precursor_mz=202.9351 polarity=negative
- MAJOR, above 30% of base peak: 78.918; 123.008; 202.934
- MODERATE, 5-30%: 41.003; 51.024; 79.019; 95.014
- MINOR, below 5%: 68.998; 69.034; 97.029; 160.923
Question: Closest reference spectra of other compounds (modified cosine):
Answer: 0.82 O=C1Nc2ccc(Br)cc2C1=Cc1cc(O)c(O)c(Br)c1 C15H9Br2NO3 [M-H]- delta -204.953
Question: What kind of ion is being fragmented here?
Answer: [M-H]-
Question: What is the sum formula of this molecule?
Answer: C6H5BrO3
Question: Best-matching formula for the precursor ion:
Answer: C6H4BrO3-
Question: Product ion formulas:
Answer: 123.008 C6H3O3-, 95.014 C5H3O2-, 79.019 C5H3O-
Question: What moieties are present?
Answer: phenol, benzene ring, aryl bromide
Question: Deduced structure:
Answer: Oc1cc(O)c(Br)c(O)c1
Question: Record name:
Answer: 2-bromobenzene-1,3,5-triol
Question: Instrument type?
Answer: Orbitrap ID-X, MSn scans merged into one pseudo-MS2
Question: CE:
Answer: stepped or merged NCE 20/30/40/60
